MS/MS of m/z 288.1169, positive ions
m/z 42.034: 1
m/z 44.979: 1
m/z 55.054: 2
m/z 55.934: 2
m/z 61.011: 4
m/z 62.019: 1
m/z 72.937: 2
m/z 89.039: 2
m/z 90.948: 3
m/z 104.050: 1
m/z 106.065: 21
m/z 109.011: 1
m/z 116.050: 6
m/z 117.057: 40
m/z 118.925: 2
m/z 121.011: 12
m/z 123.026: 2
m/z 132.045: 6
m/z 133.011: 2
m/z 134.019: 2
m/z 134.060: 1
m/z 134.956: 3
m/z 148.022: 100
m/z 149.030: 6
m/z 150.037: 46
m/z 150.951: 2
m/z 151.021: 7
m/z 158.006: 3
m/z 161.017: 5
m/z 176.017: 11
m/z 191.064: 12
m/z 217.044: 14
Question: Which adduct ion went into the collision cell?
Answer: [M+H]+
Question: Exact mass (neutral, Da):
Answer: 287.1092
Question: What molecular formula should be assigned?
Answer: C15H17N3OS
Question: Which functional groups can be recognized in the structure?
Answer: urea; benzene ring; thiazole
Question: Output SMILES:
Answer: Cc1nc(-c2ccccc2NC(=O)NC2CCC2)cs1
Question: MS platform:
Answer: Orbitrap ID-X
Question: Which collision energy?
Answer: NCE 60%
